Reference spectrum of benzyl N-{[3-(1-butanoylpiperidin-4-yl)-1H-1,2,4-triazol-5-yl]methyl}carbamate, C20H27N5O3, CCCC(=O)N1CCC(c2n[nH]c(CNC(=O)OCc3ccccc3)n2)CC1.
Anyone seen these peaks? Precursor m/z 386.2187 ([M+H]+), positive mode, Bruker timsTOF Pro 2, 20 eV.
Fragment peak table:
over 30%:
342.229 [C19H28N5O+], 386.220 [C20H28N5O3+]
5 to 30%:
91.055 [C7H7+], 223.156 [C11H19N4O+], 224.115 [C9H14N5O2+], 278.162 [C13H20N5O2+], 316.177 [C16H22N5O2+], 325.203
up to 5%:
250.167 [C12H20N5O+], 255.161 [C15H19N4+], 272.188 [C15H22N5+], 294.157 [C13H20N5O3+]
CCS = 187.8
